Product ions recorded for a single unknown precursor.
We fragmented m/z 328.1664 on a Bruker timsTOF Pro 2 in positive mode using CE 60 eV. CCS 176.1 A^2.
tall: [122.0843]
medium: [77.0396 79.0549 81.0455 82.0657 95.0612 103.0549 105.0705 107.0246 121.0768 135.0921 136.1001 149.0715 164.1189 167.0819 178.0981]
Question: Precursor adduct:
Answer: [M+H]+
Question: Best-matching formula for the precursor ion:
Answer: C18H22N3O3+
Question: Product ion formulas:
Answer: 178.0981 C9H12N3O+; 149.0715 C8H9N2O+; 122.0843 C7H10N2+
Question: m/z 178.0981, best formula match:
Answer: C9H12N3O+
Question: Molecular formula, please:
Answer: C18H21N3O3
Question: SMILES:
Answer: C(=O)(c1cnc2n1CCCC2)N(CCc1ccccc1)CC(=O)O
